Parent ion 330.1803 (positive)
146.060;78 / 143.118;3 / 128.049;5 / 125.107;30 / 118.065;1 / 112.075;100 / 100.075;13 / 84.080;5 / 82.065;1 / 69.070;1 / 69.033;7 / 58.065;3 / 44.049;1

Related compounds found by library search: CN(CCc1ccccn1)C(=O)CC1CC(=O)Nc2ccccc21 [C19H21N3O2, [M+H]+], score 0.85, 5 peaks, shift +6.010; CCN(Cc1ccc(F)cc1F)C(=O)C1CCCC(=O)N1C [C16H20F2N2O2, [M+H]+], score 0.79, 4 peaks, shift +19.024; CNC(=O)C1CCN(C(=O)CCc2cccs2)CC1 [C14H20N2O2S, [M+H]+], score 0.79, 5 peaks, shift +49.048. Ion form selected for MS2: [M+H]+. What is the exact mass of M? 329.1739. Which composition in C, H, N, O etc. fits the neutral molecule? C18H23N3O3. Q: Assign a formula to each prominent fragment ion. 146.060 C9H8NO+, 128.049 C9H6N+, 125.107 C7H13N2+, 112.075 C6H10NO+, 100.075 C5H10NO+, 84.080 C5H10N+, 69.033 C4H5O+, 58.065 C3H8N+. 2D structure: C1(=O)CCCN1CCN(C)C(=O)CC1CC(=O)Nc2ccccc21. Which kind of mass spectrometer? Orbitrap ID-X. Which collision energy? NCE 60.
